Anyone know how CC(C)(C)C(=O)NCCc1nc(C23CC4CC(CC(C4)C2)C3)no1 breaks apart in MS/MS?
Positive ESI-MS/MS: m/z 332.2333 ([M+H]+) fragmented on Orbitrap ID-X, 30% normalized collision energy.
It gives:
135.117 = 1.000 [C10H15+]; 231.149 = 0.874 [C14H19N2O+]; 102.091 = 0.361 [C5H12NO+]; 156.102 = 0.262; 332.233 = 0.172 [C19H30N3O2+]; 57.070 = 0.170 [C4H9+]
